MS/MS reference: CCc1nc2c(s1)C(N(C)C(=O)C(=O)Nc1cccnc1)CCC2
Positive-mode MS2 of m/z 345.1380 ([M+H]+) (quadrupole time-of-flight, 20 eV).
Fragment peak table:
121.040	29 = C6H5N2O+
166.069	39 = C9H12NS+
180.078	100 = C8H10N3O2+
345.139	30 = C17H21N4O2S+
Ion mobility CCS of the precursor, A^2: 189.3
